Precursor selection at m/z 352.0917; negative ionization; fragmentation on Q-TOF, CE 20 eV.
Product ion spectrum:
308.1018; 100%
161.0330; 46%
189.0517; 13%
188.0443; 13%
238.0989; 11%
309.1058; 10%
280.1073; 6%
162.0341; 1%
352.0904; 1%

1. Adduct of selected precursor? [M-H]-
2. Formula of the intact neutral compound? C16H14F3N3O3
3. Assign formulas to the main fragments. 308.1018 C15H13F3N3O-; 280.1073 C14H13F3N3-; 238.0989 C14H12N3O-; 188.0443 C7H5F3N3-; 161.0330 C6H4F3N2-
4. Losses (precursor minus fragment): CO2 (carbon dioxide) to 308.1018
5. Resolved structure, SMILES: Cc1cc(C(=O)NC(Cc2ccccc2)C(=O)O)nc(C(F)(F)F)n1
